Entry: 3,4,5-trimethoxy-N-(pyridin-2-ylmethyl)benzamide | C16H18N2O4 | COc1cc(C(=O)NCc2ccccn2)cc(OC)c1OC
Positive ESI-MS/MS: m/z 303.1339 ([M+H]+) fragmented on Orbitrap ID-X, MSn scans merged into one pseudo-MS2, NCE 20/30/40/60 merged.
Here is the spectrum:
BIG PEAKS (above 30% of base peak): 195.0651 [C10H11O4+] | MID-SIZE PEAKS (5-30%): 53.0385, 77.0384 [C6H5+], 79.0541, 81.0333, 95.0490, 96.0568, 124.0517 [C7H8O2+], 139.0752 [C8H11O2+], 152.0466 [C8H8O3+], 167.0702 [C9H11O3+], 303.1332 [C16H19N2O4+]
